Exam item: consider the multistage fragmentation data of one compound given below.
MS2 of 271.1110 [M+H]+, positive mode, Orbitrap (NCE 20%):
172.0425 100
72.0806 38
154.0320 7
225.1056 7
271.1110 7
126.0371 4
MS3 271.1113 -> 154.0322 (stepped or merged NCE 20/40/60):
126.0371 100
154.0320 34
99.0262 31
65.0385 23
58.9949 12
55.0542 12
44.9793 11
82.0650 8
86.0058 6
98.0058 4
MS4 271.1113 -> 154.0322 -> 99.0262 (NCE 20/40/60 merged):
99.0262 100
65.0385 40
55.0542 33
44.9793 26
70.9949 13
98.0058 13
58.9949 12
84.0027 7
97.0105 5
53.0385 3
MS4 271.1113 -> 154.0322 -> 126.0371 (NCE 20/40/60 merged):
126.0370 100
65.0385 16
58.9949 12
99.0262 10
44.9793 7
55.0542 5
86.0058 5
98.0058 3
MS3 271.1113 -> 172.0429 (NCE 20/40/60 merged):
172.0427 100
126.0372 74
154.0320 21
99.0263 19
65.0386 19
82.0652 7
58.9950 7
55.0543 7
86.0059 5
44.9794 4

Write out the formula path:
C12H19N2O3S+ -(C5H11NO2)-> C7H8NOS+ -(C2HNO)-> C5H7S+
C12H19N2O3S+ -(C5H11NO2)-> C7H8NOS+ -(CO)-> C6H8NS+
FORMULA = C12H18N2O3S
SMILES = CCCN(CC(=O)O)C(=O)c1ncsc1C(C)C
